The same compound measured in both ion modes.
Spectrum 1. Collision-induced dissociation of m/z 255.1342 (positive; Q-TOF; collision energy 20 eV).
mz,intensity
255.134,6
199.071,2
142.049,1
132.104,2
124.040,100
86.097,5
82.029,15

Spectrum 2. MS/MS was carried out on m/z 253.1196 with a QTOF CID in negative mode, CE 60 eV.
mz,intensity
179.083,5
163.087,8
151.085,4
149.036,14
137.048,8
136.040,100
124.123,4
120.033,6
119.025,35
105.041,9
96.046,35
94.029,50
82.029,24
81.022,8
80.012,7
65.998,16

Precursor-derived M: 254.1269 from 255.1342 as [M+H]+, 254.1269 from 253.1196 as [M-H]-.
FORMULA	C12H18N2O4
FRAGMENTS	from the [M+H]+ precursor, 124.040 C6H6NO2+; 86.097 C5H12N+; 82.029 C4H4NO+
NAME	2-[N-(butan-2-yl)-1-(3,5-dimethyl-1,2-oxazol-4-yl)formamido]acetic acid
SMILES	CCC(C)N(CC(=O)O)C(=O)c1c(C)noc1C
